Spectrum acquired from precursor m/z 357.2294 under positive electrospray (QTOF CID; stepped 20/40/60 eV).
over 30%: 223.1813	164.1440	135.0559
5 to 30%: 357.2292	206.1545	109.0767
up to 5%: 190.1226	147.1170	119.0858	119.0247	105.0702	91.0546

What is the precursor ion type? [M+H]+. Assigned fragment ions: 223.1813 C13H23N2O+, 206.1545 C13H20NO+, 164.1440 C11H18N+, 135.0559 C7H7N2O+, 119.0858 C9H11+, 109.0767 C6H9N2+. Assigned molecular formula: C20H28N4O2. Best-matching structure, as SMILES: CC(=O)NC1(CNC(=O)Nc2ccnc(C)c2)C2CC3CC(C2)CC1C3. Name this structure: N-[2-({[(2-methylpyridin-4-yl)carbamoyl]amino}methyl)adamantan-2-yl]acetamide.
